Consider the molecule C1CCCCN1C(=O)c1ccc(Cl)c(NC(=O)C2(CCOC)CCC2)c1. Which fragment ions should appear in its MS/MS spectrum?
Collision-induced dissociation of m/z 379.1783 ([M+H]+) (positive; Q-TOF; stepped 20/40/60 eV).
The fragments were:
strong (>30%): 141.092 [C8H13O2+] 113.096 [C7H13O+] 81.070 [C6H9+]
medium (5-30%): 379.178 [C20H28ClN2O3+] 347.152 [C19H24ClN2O2+] 319.122 [C17H20ClN2O2+] 253.111 [C13H18ClN2O+] 234.032 [C12H9ClNO2+] 200.071 [C12H10NO2+] 198.055 [C12H8NO2+] 83.086 [C6H11+] 79.055 [C6H7+]
